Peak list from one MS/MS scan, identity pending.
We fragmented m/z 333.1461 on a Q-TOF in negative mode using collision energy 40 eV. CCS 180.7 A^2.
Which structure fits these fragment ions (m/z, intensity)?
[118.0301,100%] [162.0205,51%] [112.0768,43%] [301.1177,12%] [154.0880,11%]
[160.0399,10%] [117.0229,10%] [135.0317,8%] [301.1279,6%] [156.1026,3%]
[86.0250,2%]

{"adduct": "[M-H]-", "neutral_mass": "334.1529", "precursor_ion": "C17H21N2O5-", "fragments": "162.0205 C8H4NO3-, 118.0301 C7H4NO-, 112.0768 C6H10NO-", "formula": "C17H22N2O5", "rdbe": "8", "groups": "ester; lactam; methoxy; carbamate; benzene ring", "smiles": "COC(=O)Nc1cccc(C(=O)OCCN2CCCCCC2=O)c1"}
